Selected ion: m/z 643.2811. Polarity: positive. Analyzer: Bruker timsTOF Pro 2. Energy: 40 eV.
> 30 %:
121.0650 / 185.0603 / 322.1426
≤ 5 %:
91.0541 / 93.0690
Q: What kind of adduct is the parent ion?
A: [2M+H]+
Q: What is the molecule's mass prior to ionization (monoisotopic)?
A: 321.1365
Q: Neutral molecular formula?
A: C20H19NO3
Q: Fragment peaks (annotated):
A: 322.1426 C20H20NO3+; 185.0603 C12H9O2+; 121.0650 C8H9O+; 91.0541 C7H7+
Q: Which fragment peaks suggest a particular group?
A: 91.0541 = benzyl/tropylium
Q: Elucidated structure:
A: C(NC(=O)c1ccc2cc(OC)ccc2c1)c1ccccc1OC
